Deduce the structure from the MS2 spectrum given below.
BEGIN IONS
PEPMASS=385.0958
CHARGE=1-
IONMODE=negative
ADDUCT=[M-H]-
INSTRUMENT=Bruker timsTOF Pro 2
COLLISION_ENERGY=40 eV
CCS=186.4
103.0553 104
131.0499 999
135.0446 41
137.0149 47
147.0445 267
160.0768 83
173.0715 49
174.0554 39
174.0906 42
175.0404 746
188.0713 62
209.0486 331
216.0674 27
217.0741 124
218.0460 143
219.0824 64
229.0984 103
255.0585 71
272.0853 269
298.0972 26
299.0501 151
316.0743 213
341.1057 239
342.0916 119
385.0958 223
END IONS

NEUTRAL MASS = 386.1033
PRECURSOR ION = C20H18ClN2O4-
FRAGMENTS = 341.1057 C19H18ClN2O2-; 316.0743 C17H15ClNO3-; 299.0501 C17H12ClO3-; 272.0853 C16H15ClNO-; 209.0486 C10H10ClN2O-; 175.0404 C10H7O3-; 147.0445 C9H7O2-; 131.0499 C9H7O-
FORMULA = C20H19ClN2O4
SMILES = O=C(O)c1ccc(CCC(=O)N2CCNC(=O)C2c2ccccc2Cl)cc1
